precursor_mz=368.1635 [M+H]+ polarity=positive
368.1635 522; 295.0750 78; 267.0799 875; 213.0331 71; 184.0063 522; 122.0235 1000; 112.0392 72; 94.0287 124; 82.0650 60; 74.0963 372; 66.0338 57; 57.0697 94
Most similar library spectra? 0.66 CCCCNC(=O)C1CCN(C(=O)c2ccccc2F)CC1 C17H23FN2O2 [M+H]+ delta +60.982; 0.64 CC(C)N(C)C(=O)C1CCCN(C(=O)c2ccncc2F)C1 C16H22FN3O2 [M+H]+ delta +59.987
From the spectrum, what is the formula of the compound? C17H25N3O4S
Write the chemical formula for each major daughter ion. 295.0750 C13H15N2O4S+; 267.0799 C12H15N2O3S+; 184.0063 C7H6NO3S+; 74.0963 C4H12N+; 57.0697 C4H9+
Any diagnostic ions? 57.0697 = butyl cation
Any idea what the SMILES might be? C1CN(C(=O)c2ccc(S(C)(=O)=O)nc2)CCC1C(=O)NCC(C)C
MS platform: Orbitrap ID-X, MSn scans merged into one pseudo-MS2
Which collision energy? stepped or merged NCE 20/30/40/60
